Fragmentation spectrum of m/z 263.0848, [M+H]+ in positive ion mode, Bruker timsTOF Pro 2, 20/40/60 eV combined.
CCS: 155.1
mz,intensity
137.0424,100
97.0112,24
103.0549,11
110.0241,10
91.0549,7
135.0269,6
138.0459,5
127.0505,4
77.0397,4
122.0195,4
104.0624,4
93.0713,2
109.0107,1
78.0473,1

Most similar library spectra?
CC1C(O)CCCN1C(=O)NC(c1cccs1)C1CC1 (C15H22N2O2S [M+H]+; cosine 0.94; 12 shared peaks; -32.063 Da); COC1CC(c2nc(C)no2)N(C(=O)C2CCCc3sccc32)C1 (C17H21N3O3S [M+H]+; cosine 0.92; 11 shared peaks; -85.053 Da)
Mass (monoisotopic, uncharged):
262.0776
Candidate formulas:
C13H14N2O2S (-0.3 ppm), C11H16FO4P (+1.9 ppm), C21H10 (-2.8 ppm), C5H10F4N6O2 (-10.0 ppm); 34 CHNOPSFCl formulas within 10 ppm
Deduce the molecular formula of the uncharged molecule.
C13H14N2O2S
For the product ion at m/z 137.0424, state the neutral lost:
C5H6N2O2
Proposed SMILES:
c1(C(=O)NC2CCCc3sccc32)ncoc1C
Give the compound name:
5-methyl-N-(4,5,6,7-tetrahydro-1-benzothiophen-4-yl)-1,3-oxazole-4-carboxamide
